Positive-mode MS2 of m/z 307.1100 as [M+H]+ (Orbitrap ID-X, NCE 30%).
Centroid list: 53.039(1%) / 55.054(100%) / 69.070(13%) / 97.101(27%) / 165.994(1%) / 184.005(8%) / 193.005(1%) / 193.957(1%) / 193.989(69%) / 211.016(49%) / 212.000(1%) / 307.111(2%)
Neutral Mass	306.1014
Precursor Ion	C13H18F3N2OS+
Fragments	211.016 C6H6F3N2OS+, 193.989 C6H3F3NOS+, 55.054 C4H7+
Formula	C13H17F3N2OS
Rdbe	5
Groups	amide; thiazole; trifluoromethyl
Smiles	CCC1(CNC(=O)Cc2nc(C(F)(F)F)cs2)CCC1
